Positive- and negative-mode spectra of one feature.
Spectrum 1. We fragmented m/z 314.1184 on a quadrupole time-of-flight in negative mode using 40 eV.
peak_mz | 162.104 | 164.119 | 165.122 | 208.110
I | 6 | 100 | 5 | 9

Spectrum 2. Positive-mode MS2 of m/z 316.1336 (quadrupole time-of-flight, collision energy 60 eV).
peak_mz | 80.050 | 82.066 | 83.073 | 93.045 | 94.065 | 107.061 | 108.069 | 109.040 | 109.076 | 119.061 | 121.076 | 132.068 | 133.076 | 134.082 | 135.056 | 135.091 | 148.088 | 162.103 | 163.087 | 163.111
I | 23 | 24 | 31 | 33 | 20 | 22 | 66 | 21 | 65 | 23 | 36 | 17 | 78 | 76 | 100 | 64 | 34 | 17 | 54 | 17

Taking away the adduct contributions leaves 315.1257 from 314.1184 as [M-H]-, 315.1263 from 316.1336 as [M+H]+.
formula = C13H21N3O4S
fragments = from the [M+H]+ precursor, 135.091 C8H11N2+; 135.056 C7H7N2O+; 133.076 C8H9N2+; 109.076 C6H9N2+; 108.069 C6H8N2+
smiles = n1c(C2CCCN(S(=O)(=O)CCC)C2)[nH]c(C)c1C(=O)O
